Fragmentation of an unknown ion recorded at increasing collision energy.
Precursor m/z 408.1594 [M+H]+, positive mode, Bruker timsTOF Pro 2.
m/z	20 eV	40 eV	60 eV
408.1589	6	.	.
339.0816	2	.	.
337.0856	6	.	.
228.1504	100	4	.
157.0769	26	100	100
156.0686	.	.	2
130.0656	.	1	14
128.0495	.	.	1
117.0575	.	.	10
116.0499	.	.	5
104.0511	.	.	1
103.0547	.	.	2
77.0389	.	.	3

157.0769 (C10H9N2+) becomes the base peak at high energy, while 228.1504 (C14H18N3+) holds that role at low energy.
FRAGMENTS: 228.1504 C14H18N3+; 157.0769 C10H9N2+
FORMULA: C22H22ClN5O
SMILES: CCCN(Cc1ccn(-c2ccccc2)n1)Cc1nnc(-c2ccccc2Cl)o1
